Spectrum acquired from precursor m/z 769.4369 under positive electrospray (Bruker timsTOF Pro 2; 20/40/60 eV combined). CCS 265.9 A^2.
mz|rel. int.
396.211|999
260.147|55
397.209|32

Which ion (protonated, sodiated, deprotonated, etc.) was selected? [2M+Na]+. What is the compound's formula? C18H27N7O2. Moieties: amide, alcohol, pyrrolidine, imidazole, pyrimidine. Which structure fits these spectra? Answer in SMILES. CN(C)c1cc(N2CC(O)CC2CNC(=O)CCc2nccn2C)ncn1.
